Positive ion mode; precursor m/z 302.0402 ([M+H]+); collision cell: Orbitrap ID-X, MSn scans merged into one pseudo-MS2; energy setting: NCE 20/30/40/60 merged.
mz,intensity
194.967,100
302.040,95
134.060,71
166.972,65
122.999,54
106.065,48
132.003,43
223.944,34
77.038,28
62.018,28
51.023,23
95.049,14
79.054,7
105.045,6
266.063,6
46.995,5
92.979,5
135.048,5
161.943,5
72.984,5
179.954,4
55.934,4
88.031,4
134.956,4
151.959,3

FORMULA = C16H12ClNOS
FRAGMENTS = 194.967 C9H4ClOS+, 166.972 C8H4ClS+, 134.060 C8H8NO+, 132.003 C8H4S+, 106.065 C7H8N+
GROUPS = amide; benzene ring; thiophene; aryl chloride
SMILES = CN(C(=O)c1sc2ccccc2c1Cl)c1ccccc1
